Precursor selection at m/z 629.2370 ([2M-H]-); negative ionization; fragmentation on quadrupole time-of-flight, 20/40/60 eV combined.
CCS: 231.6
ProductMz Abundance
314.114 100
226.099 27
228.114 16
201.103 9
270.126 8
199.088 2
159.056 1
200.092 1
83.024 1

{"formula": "C16H17N3O4", "smiles": "Cc1nc(-c2cccc(C(=O)N3CCCCC3C(=O)O)c2)no1"}
